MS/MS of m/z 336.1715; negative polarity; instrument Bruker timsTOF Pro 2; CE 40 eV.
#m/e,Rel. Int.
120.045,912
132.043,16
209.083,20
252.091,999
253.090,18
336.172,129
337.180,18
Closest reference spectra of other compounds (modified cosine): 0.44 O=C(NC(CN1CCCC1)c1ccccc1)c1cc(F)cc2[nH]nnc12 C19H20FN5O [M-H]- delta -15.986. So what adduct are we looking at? [M-H]-. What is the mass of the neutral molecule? 337.1790. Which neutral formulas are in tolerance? C20H23N3O2 (-0.7 ppm), C15H26F3N3S (-3.5 ppm), C13H28N3O5P (+6.3 ppm), C8H20F5N9 (+7.7 ppm); 29 CHNOPSFCl formulas within 10 ppm. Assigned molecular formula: C20H23N3O2. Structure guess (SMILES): NC(=O)c1ccc(C(=O)Nc2ccc(CCN3CCCC3)cc2)cc1.
